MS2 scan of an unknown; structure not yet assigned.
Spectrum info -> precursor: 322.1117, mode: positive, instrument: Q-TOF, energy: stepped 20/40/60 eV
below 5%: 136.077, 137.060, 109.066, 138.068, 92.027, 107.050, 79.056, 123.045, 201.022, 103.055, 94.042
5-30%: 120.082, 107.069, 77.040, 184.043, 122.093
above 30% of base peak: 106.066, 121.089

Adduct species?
[M+H]+
Give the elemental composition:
C16H19NO4S
Top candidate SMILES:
CCc1ccccc1NS(=O)(=O)c1cc(OC)ccc1OC
